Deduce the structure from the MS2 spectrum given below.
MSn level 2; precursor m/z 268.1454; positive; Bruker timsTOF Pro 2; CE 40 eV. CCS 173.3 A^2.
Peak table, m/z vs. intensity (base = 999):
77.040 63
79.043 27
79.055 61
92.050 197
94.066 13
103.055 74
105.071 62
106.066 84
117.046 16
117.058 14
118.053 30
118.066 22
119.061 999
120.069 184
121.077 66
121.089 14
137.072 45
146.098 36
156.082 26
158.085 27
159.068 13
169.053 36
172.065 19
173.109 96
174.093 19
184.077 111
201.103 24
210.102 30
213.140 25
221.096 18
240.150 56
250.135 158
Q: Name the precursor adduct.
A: [M+H]+
Q: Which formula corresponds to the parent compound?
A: C16H17N3O
Q: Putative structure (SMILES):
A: CCc1ccc(NC(=O)c2ccnc(C3CC3)n2)cc1
